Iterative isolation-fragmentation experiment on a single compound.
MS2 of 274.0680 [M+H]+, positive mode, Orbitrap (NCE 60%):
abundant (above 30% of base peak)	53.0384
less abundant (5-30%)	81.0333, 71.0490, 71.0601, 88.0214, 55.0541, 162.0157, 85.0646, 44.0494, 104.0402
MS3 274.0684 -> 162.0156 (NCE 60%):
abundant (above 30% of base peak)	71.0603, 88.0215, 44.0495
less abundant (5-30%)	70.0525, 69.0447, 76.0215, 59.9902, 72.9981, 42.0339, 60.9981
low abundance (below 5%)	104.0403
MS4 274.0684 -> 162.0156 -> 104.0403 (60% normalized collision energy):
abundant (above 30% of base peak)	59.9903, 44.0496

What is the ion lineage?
C10H16N3O2S2+ -(C6H8O2)-> C4H8N3S2+
Which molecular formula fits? C10H15N3O2S2. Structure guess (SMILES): C1CC1C(Sc1nnc(N(C)C)s1)C(=O)OC.
